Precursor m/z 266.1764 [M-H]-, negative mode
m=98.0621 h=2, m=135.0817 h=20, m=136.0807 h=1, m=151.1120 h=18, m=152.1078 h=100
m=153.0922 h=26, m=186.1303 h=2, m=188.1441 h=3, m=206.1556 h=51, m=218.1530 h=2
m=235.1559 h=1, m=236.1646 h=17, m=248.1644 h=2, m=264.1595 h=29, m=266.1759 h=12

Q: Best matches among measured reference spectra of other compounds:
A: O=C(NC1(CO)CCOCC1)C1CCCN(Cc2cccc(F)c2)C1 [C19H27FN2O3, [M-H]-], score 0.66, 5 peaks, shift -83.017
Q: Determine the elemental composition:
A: C15H25NO3
Q: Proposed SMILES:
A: O=C(CC1CC2CCC1C2)NC1(CO)CCOCC1
Q: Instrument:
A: Bruker timsTOF Pro 2
Q: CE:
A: 40 eV
Q: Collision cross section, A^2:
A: 167.9
